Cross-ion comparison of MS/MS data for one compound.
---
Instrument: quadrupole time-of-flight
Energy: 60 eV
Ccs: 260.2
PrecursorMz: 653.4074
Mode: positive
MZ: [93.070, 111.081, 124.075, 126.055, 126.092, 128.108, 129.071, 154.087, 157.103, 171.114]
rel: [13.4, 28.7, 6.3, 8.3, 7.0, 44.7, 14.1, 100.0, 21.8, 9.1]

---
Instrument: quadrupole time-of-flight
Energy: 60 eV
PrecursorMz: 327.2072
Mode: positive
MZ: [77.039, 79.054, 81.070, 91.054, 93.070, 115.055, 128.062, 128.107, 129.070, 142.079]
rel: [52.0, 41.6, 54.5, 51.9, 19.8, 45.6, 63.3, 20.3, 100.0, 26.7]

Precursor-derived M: 326.2001 from 653.4074 as [2M+H]+, 326.1999 from 327.2072 as [M+H]+.
Formula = C20H26N2O2
Fragments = from the [M+H]+ precursor, 129.070 C10H9+; 128.062 C10H8+; 91.054 C7H7+; 81.070 C6H9+; 77.039 C6H5+
Smiles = C1OCCC12CCN(C(=O)NCC1CC13CCc1ccccc13)C2
